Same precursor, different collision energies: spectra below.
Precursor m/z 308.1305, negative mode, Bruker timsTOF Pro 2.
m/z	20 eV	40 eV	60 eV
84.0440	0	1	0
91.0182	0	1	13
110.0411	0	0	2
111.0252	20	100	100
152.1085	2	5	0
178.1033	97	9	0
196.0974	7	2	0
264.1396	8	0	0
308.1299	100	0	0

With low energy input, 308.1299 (C16H19FNO4-) is the prominent product ion; with high energy input, 111.0252 (C6H4FO-) is.
Adduct	[M-H]-
Formula	C16H20FNO4
Smiles	CC(C)(Oc1ccc(F)cc1)C(=O)N1CCCC(C(=O)O)C1
Name	1-[2-(4-fluorophenoxy)-2-methylpropanoyl]piperidine-3-carboxylic acid
